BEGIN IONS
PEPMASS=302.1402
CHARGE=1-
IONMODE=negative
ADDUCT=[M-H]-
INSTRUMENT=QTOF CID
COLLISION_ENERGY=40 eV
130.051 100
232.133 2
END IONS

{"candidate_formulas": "C10H21N7O2S (-0.9 ppm), C8H23FN5O4P (+1.0 ppm), C17H21NO4 (+1.4 ppm), C15H20F3NO2 (+9.4 ppm), C14H25NO4S (-9.7 ppm); 23 CHNOPSFCl formulas within 10 ppm", "formula": "C17H21NO4", "groups": "carboxylic acid, amide, benzene ring, morpholine", "smiles": "O=C(O)C1CN(C(=O)CC2CCCc3ccccc32)CCO1", "name": "4-[2-(1,2,3,4-tetrahydronaphthalen-1-yl)acetyl]morpholine-2-carboxylic acid"}
